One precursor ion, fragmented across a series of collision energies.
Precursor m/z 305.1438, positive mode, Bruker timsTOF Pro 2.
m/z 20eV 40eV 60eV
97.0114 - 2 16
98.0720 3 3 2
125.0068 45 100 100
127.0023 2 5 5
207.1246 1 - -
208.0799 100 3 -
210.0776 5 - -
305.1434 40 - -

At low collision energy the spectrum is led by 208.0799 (C11H14NOS+); at high energy, 125.0068 (C6H5OS+) takes over.
{"adduct": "[M+H]+", "formula": "C15H20N4OS", "smiles": "Cc1nc(C)n(C2CCCN(C(=O)c3sccc3C)C2)n1"}
